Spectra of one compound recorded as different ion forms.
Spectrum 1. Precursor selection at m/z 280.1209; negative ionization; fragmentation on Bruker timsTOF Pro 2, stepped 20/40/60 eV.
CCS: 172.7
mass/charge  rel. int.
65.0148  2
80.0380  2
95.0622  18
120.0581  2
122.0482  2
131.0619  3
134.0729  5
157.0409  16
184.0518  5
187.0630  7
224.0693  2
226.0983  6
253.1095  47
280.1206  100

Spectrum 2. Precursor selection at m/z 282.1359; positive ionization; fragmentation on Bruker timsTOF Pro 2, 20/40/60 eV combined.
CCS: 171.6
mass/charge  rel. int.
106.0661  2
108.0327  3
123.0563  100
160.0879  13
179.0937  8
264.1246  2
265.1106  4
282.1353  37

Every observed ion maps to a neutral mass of 281.1282 from 280.1209 as [M-H]-, 281.1286 from 282.1359 as [M+H]+.
Formula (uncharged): C15H15N5O
Exercise: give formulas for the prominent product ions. from the [M-H]- precursor, 187.0630 C9H7N4O-; 184.0518 C10H6N3O-; 95.0622 C5H7N2-
Please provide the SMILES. CCc1cc(C(=O)Nc2cnn(-c3ccccc3)c2)[nH]n1
Name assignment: 3-ethyl-N-(1-phenyl-1H-pyrazol-4-yl)-1H-pyrazole-5-carboxamide
